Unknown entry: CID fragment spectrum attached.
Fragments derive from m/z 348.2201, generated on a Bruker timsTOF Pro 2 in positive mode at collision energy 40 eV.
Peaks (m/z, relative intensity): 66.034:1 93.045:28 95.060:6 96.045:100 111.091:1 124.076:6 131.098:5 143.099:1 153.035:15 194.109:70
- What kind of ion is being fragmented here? [M+H]+
- Formula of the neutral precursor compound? C18H26FN5O
- Compound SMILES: CCc1noc(C)c1CN(C)CC1CC(F)CN1Cc1cncnc1
